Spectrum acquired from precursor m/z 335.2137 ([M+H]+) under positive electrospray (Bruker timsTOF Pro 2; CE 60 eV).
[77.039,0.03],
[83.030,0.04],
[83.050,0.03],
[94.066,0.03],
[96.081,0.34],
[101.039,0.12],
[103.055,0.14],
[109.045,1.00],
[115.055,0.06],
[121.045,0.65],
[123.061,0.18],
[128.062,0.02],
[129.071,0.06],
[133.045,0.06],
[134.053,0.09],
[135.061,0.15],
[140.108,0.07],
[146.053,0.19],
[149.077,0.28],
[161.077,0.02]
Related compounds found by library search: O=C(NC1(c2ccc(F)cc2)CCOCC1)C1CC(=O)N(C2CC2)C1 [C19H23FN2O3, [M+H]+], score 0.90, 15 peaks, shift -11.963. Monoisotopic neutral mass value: 334.2057. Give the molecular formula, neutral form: C19H27FN2O2. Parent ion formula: C19H28FN2O2+. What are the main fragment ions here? 149.077 C10H10F+; 146.053 C10H7F+; 135.061 C9H8F+; 123.061 C8H8F+; 121.045 C8H6F+; 109.045 C7H6F+; 101.039 C8H5+; 96.081 C6H10N+. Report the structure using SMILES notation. CN1CCC(CC(=O)NC2(c3ccc(F)cc3)CCOCC2)CC1. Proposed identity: N-[4-(4-fluorophenyl)oxan-4-yl]-2-(1-methylpiperidin-4-yl)acetamide.
